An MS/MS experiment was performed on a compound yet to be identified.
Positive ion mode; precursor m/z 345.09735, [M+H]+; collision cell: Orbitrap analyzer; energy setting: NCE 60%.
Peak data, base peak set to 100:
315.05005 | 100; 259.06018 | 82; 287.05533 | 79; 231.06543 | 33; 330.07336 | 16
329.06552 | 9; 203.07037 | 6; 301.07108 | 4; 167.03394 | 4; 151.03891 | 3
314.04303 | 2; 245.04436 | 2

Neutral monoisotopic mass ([M+H]+): 345.09735 - 1.0073 = 344.0901 Da
Considering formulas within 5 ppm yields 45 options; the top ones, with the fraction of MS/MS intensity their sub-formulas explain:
C9H18F2N6O2S2 0.0 ppm, 98%
C10H18ClFN4O6 +0.5 ppm, 97%
C9H18FN4O7P +1.0 ppm, 98%
C18H16O7 +1.4 ppm, 100%
C16H18F2O4S +2.0 ppm, 99%
Chosen: C18H16O7. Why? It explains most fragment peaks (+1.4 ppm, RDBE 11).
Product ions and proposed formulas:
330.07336 C17H14O7+, loss of a methyl radical (CH3)
329.06552 C17H13O7+, loss of CH4
315.05005 C16H11O7+, loss of C2H6
301.07108 C16H13O6+, loss of C2H4O
287.05533 C15H11O6+, loss of C3H6O
The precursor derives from Ayanin (C18H16O7), SMILES COc1cc(O)c2c(=O)c(OC)c(-c3ccc(OC)c(O)c3)oc2c1.
Which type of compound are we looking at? Phenylpropanoids and polyketides > Flavonoids
Taxa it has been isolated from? Melicope semecarpifolia, Kaempferia parviflora, Heliotropium chenopodiaceum, Distemonanthus benthamianus and others
